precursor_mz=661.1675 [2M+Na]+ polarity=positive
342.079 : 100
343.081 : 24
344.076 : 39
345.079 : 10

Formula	C16H15ClFN3O
Instrument	Bruker timsTOF Pro 2
Collision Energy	20/40/60 eV combined
Ccs	269.5
